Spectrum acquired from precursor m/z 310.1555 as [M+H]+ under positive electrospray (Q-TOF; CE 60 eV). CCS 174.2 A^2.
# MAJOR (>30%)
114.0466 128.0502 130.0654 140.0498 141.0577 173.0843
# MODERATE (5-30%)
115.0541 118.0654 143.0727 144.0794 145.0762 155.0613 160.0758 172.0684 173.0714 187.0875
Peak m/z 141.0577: C10H7N+
Give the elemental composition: C18H19N3O2
Unsaturation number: 11
Propose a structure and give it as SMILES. COc1cc(CNC(=O)C2(C#N)CCCC2)c2ccccc2n1
Molecule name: 1-cyano-N-[(2-methoxyquinolin-4-yl)methyl]cyclopentane-1-carboxamide
